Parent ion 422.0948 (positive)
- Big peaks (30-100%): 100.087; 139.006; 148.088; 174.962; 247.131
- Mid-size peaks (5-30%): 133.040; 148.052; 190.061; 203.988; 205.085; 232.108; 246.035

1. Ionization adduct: [M+H]+
2. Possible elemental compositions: C12H20ClN9O2S2 (+1.3 ppm), C10H16F4N7O5P (-2.7 ppm), C19H20ClN3O4S (+2.9 ppm), C19H20ClF4NOS (-3.6 ppm), C16H24Cl2F3NO2S (+4.4 ppm); 120 CHNOPSFCl formulas within 5 ppm
3. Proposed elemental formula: C19H20ClN3O4S
4. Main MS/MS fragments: 246.035 C10H13ClNO2S+, 232.108 C12H14N3O2+, 205.085 C10H11N3O2+, 203.988 C7H7ClNO2S+, 174.962 C6H4ClO2S+, 133.040 C7H5N2O+
5. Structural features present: methoxy, sulfonamide, benzene ring, aryl chloride
6. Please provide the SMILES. COc1ccc(-c2noc(CN(C(C)C)S(=O)(=O)c3ccc(Cl)cc3)n2)cc1
7. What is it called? 4-chloro-N-isopropyl-N-{[3-(4-methoxyphenyl)-1,2,4-oxadiazol-5-yl]methyl}benzenesulfonamide
8. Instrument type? Orbitrap ID-X, MSn scans merged into one pseudo-MS2
9. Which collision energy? merged NCE 15/20/40/60
